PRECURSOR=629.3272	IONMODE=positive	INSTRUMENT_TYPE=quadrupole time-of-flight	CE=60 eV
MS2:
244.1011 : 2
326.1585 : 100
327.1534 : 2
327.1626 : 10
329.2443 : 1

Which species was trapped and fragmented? [2M+Na]+. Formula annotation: C15H21N5O2. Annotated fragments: 326.1585 C15H21N5NaO2+.
